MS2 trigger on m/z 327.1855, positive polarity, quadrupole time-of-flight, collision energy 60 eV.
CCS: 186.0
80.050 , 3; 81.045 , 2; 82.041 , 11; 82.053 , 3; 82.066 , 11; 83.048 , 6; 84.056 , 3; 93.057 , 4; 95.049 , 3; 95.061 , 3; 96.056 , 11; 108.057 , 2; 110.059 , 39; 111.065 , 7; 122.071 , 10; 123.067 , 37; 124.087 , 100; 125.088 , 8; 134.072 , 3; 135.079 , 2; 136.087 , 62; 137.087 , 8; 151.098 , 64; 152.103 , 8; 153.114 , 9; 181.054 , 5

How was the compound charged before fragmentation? [M+H]+. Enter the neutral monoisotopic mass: 326.1776. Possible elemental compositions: C23H22N2 (-0.2 ppm), C15H23F5N2 (+0.3 ppm), C16H32Cl2O2 (+0.9 ppm), C15H26N4O2S (+1.8 ppm), C12H25ClF2N6 (-4.6 ppm); 29 CHNOPSFCl formulas within 10 ppm. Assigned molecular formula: C15H26N4O2S. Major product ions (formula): 151.098 C7H11N4+; 136.087 C7H10N3+; 124.087 C6H10N3+; 123.067 C5H7N4+; 96.056 C4H6N3+. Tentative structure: O=S(=O)(CCC1CCCCC1)NCc1nnc2n1CCCC2.
